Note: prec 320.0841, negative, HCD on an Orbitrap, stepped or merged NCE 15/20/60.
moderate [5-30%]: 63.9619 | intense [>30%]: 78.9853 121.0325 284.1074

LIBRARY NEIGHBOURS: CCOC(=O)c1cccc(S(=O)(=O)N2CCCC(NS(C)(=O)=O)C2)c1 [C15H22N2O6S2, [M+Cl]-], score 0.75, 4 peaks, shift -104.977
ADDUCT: [M+Cl]-
FORMULA: C12H19N3O3S
GROUPS: amide, sulfone, pyrazole
SMILES: CC(C)S(=O)(=O)CC(=O)Nc1c2c(nn1C)CCC2
